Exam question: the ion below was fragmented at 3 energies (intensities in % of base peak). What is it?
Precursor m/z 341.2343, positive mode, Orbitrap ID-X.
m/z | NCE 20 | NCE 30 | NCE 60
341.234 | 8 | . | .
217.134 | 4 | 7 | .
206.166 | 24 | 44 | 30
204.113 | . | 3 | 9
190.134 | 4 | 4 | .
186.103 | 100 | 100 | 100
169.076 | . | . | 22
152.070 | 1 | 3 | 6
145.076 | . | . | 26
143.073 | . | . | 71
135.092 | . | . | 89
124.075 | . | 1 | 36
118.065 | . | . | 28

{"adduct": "[M+H]+", "formula": "C20H28N4O", "smiles": "c1cc(CNC2CCCC23CCOCC3)cnc1-n1nc(C)cc1C"}
